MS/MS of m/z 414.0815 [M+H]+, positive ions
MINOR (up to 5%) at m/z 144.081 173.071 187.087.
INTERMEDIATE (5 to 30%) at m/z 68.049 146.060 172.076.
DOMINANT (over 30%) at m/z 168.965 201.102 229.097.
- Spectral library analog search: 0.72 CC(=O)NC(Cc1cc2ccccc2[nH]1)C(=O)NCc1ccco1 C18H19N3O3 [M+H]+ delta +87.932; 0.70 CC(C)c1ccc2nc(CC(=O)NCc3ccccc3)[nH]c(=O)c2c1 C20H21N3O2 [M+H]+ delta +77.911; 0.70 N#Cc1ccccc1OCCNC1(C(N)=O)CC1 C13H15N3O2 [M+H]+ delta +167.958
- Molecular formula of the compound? C20H20BrN3O2
- Give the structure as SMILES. Cc1cccc2c(=O)n(C)c(CCC(=O)NCc3ccc(Br)cc3)nc12
- What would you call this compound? N-[(4-BROMOPHENYL)METHYL]-3-(3,8-DIMETHYL-4-OXO-3,4-DIHYDROQUINAZOLIN-2-YL)PROPANAMIDE
- MS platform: Orbitrap ID-X
- Which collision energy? 60% (normalized)
